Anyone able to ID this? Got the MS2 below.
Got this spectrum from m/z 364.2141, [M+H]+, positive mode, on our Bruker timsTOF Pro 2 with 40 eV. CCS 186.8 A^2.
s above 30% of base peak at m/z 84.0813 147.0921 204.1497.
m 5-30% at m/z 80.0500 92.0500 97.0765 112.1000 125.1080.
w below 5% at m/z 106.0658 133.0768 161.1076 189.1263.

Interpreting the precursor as [M+H]+ gives M = 364.2141 - 1.0073, i.e. 363.2068 Da.
Accurate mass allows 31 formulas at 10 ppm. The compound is C21H25N5O (+2.5 ppm, 12 rings plus double bonds).
Which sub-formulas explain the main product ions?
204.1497 C12H18N3+, loss of C9H8N2O
161.1076 C10H13N2+, loss of C11H13N3O
147.0921 C9H11N2+, loss of C12H15N3O
125.1080 C7H13N2+, loss of C14H13N3O
112.1000 C6H12N2+, loss of C15H14N3O
97.0765 C5H9N2+, loss of C16H17N3O
92.0500 C6H6N+, loss of C15H20N4O
84.0813 C5H10N+, loss of C16H16N4O
80.0500 C5H6N+, loss of C16H20N4O
Interpreted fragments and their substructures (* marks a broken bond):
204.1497 *C(C)N1CCN(Cc2ccncc2)CC1
161.1076 *CCN(CC*)Cc1ccncc1
125.1080 *CN1CCN(C(*)C)CC1
112.1000 *C(C)N1CCN(*)CC1
Formula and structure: C21H25N5O; Cc1ccc(-c2noc(C(C)N3CCN(Cc4ccncc4)CC3)n2)cc1
